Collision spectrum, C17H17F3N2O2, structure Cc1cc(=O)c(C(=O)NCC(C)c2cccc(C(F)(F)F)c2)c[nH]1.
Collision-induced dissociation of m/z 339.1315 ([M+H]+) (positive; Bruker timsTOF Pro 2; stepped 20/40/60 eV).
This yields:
msms = {80.050: 85, 92.050: 109, 108.045: 81, 135.056: 803, 136.041: 967, 159.042: 381, 319.126: 374, 339.132: 1000}
Ion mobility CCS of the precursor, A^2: 171.9
